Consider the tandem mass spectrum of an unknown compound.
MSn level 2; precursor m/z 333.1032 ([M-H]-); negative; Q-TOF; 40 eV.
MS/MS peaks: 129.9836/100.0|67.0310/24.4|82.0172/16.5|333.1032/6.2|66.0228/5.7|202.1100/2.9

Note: [M-H]- assumed; M = 333.1032 + 1.0073 = 334.1105 Da.
Taking C15H18N4O3S from the 77 candidates at 10 ppm (+1.5 ppm error, RDBE 9).
Annotated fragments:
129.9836 C3H2N2O2S-, loss of C12H15N2O
67.0310 C3H3N2-, loss of C12H14N2O3S
66.0228 C3H2N2-, loss of C12H15N2O3S
We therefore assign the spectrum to O=C(c1cccc(NS(=O)(=O)c2cn[nH]c2)c1)N1CCCCC1, a compound of formula C15H18N4O3S.
